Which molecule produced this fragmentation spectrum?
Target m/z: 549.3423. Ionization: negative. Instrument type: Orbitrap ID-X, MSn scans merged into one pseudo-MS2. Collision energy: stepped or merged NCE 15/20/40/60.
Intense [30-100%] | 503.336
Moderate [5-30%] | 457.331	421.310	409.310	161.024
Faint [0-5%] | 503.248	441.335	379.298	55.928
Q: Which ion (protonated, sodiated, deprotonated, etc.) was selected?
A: [M+HCOO]-
Q: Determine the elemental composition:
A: C30H48O6
Q: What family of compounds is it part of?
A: Triterpenoids
Q: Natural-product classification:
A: Terpenoids / Triterpenoids / Oleanane triterpenoids
Q: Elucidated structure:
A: CC1(C)CCC2(C(=O)O)CCC3(C)C(=CCC4C5(C)CC(O)C(O)C(C)(CO)C5CCC43C)C2C1O
Q: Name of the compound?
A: arjungenin
